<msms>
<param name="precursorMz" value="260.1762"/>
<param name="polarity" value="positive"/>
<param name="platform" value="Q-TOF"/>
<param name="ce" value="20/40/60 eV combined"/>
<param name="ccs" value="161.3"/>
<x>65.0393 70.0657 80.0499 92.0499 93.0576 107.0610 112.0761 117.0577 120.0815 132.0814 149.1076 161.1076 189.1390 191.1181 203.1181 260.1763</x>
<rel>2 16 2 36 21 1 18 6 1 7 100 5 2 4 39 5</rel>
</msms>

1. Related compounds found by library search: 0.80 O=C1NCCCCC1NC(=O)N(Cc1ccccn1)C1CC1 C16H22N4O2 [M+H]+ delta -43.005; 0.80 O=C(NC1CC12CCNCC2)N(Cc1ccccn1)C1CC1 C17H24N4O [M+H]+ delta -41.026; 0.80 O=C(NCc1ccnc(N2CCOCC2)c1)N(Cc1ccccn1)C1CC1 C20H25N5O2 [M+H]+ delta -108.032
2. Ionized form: [M+H]+
3. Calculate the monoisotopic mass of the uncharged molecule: 259.1685
4. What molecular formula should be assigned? C15H21N3O
5. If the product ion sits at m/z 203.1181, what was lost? C3H7N
6. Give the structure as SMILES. O=C(CCNC1CC1)N(Cc1ccccn1)C1CC1
